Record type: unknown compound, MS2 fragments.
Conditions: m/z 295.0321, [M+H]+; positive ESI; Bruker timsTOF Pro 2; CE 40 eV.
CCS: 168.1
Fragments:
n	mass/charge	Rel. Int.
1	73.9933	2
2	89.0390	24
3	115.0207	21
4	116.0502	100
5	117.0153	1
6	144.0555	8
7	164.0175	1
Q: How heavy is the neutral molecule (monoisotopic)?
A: 294.0245
Q: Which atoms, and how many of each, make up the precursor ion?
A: C11H11N4O2S2+
Q: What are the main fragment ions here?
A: 116.0502 C8H6N+, 115.0207 C5H7OS+, 89.0390 C7H5+
Q: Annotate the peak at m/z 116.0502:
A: C8H6N+
Q: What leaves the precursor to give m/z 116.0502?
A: C3H5N3O2S2
Q: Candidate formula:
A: C11H10N4O2S2
Q: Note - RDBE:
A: 9
Q: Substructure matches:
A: nitrile, sulfonamide, benzene ring
Q: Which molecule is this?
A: 4-(cyanomethyl)-N-(5-methyl-1,3,4-thiadiazol-2-yl)benzene-1-sulfonamide
Q: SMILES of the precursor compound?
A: Cc1nnc(NS(=O)(=O)c2ccc(CC#N)cc2)s1
